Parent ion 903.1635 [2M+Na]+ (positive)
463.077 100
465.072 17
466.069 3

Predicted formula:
C22H20N2O4S2
What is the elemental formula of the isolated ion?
C44H40N4NaO8S4+
Instrument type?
Bruker timsTOF Pro 2
Which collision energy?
20 eV
Collision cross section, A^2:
275.5
